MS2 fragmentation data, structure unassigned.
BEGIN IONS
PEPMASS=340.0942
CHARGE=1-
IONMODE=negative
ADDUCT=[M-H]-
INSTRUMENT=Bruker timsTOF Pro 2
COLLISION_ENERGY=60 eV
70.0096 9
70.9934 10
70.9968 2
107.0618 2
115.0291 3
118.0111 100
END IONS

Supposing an [M-H]- ion, M works out to 340.0942 + 1.0073 = 341.1015 Da.
81 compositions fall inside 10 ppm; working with C15H17F2N3O2S (+1.5 ppm; RDBE 8).
Main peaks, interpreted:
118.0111 C4H2F2NO-, loss of C11H14N2OS
70.0096 C3HFN-, loss of C12H15FN2O2S
Fragments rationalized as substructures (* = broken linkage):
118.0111 *c1cc(C(F)F)on1
Record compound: 2-cyclopropyl-N-{2-[5-(difluoromethyl)-1,2-oxazol-3-yl]propan-2-yl}-4-methyl-1,3-thiazole-5-carboxamide [C15H17F2N3O2S] Cc1nc(C2CC2)sc1C(=O)NC(C)(C)c1cc(C(F)F)on1
Isomeric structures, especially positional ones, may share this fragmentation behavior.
